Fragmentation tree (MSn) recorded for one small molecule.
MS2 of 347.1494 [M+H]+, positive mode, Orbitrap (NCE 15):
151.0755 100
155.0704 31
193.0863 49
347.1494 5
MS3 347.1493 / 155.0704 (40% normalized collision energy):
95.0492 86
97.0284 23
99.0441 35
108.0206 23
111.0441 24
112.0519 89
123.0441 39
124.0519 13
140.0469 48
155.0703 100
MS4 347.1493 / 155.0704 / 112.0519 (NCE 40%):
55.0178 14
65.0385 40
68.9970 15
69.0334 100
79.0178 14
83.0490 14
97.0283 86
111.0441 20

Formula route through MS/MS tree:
C19H23O6+, minus C11H12O3 gives C8H11O3+, minus C2H3O gives C6H8O2+
What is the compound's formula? C19H22O6
Can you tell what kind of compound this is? Linear 1,3-diarylpropanoids / Chalcones and dihydrochalcones
Which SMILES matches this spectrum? COc1cc(O)c(C(=O)CCc2ccc(OC)c(OC)c2)c(OC)c1
State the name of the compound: 3-(3,4-dimethoxyphenyl)-1-(2-hydroxy-4,6-dimethoxyphenyl)propan-1-one
